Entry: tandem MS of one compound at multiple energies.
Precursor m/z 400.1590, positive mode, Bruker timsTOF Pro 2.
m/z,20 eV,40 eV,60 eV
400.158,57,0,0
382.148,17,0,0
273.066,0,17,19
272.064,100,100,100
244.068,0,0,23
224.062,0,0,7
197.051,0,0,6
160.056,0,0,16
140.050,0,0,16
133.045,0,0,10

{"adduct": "[M+H]+", "formula": "C20H19F2N5O2", "smiles": "O=C1CC(CNC(=O)c2cnn3c(C(F)F)cc(-c4ccccc4)nc23)CCN1"}
